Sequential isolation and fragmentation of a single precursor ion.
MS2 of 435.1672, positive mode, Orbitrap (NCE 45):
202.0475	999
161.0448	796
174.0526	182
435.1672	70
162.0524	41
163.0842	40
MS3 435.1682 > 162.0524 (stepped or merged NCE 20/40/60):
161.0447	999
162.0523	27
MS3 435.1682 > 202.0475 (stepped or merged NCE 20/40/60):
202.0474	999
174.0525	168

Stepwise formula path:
C18H28N4NaO5S+ -(C11H19N3O3S)-> C7H9NNaO2+
C18H28N4NaO5S+ -(C9H19N3O2S)-> C9H9NNaO3+
- What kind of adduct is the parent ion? [M+Na]+
- Empirical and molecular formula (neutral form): C18H28N4O5S
- Structure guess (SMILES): O=C(COc1cn(C)c(C)cc1=O)N1CCCN(S(=O)(=O)N2CCCC2)CC1
